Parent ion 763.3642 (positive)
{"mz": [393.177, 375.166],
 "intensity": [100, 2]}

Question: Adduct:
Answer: [2M+Na]+
Question: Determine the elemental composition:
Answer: C17H22N8O2
Question: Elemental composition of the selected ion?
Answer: C34H44N16NaO4+
Question: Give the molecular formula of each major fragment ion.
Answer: 393.177 C17H22N8NaO2+
Question: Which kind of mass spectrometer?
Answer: Bruker timsTOF Pro 2
Question: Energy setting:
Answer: 60 eV
Question: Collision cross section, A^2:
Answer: 280.8
